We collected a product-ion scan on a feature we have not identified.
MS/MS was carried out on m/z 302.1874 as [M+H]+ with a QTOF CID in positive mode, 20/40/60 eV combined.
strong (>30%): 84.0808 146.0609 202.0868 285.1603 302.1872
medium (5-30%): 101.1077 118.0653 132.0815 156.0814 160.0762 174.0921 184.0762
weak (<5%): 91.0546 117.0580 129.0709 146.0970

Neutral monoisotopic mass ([M+H]+): 302.1874 - 1.0073 = 301.1801 Da
Of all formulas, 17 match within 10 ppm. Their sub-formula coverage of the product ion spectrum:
C10H23N9S +1.4 ppm, 76%
C8H25FN7O2P +3.3 ppm, 95%
C17H23N3O2 +3.6 ppm, 100%
C12H24ClN7 +6.5 ppm, 87%
C10H20FN9O +8.8 ppm, 85%
Fragment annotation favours C17H23N3O2, with a +3.6 ppm error and RDBE of 8.
Annotated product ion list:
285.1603 C17H21N2O2+, loss of ammonia (H3N)
202.0868 C12H12NO2+, loss of C5H12N2
160.0762 C10H10NO+, loss of C7H14N2O
156.0814 C11H10N+, loss of C6H14N2O2
146.0609 C9H8NO+, loss of C8H16N2O
118.0653 C8H8N+, loss of C9H16N2O2
84.0808 C5H10N+, loss of C12H14N2O2; tetrahydropyridinium (piperidine type)
Assign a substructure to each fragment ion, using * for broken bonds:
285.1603 *C1CCCN(C(=O)CCCc2ccc3c(c2)CC(=O)N3)C1
202.0868 *C(=O)CCCc1ccc2c(c1)CC(=O)N2
160.0762 *CCc1ccc2c(c1)CC(=O)N2
146.0609 *Cc1ccc2c(c1)CC(=O)N2
All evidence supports C17H23N3O2 with the connectivity C(CC(=O)N1CCCC(N)C1)Cc1ccc2c(c1)CC(=O)N2.
